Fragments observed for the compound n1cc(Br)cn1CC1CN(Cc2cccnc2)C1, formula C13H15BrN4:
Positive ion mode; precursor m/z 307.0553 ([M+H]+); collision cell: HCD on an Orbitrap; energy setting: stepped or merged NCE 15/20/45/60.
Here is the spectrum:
# ABUNDANT
92.049 [C6H6N+], 307.055 [C13H16BrN4+]
# LESS ABUNDANT
65.038 [C5H5+], 121.076 [C7H9N2+]
# LOW ABUNDANCE
55.054 [C4H7+], 94.065 [C6H8N+], 110.060, 158.955 [C4H4BrN2+], 201.002 [C7H10BrN2+]
